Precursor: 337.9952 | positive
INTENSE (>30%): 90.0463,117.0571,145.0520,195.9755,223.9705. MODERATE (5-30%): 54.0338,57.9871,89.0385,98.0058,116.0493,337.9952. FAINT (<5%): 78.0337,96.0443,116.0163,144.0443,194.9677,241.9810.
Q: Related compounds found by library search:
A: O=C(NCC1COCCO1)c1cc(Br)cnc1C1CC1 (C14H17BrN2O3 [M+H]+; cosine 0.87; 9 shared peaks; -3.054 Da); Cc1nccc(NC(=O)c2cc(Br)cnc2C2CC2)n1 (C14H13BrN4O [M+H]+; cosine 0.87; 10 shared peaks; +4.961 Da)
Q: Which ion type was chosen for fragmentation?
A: [M+H]+
Q: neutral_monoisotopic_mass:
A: 336.9884
Q: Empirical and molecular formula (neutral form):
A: C13H12BrN3OS
Q: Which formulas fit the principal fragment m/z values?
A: 223.9705 C9H7BrNO+; 195.9755 C8H7BrN+; 194.9677 C8H6BrN+; 145.0520 C9H7NO+; 144.0443 C9H6NO+; 117.0571 C8H7N+; 116.0493 C8H6N+; 98.0058 C4H4NS+
Q: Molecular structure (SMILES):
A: O=C(NCc1nccs1)c1cc(Br)cnc1C1CC1
Q: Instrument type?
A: Orbitrap ID-X, MSn scans merged into one pseudo-MS2
Q: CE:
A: NCE 20/30/40/60 merged
